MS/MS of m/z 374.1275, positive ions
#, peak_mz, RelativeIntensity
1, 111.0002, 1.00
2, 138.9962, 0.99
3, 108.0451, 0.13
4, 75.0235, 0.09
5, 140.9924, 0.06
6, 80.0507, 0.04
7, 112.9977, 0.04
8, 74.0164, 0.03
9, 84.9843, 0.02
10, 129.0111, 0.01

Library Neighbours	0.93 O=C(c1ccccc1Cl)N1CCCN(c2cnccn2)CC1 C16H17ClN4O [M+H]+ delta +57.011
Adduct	[M+H]+
Formula	C19H20ClN3O3
Groups	amide; benzene ring; pyridine; aryl chloride
Smiles	N1(C(=O)c2ccc(Cl)cc2)CCCN(C(=O)c2cc(C)cc(O)n2)CC1
Instrument	Bruker timsTOF Pro 2
Collision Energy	60 eV
Ccs	187.0
